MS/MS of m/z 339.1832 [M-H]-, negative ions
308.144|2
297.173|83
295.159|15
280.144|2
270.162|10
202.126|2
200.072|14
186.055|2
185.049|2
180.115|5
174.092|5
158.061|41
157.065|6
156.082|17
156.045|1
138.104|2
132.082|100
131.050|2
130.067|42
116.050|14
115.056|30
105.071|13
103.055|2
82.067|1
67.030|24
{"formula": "C19H24N4O2", "smiles": "CC(=O)N1Cc2ccccc2CC1C(=O)NCC(C)Cn1cccn1", "instrument": "Bruker timsTOF Pro 2", "collision_energy": "40 eV", "ccs": "192.7"}
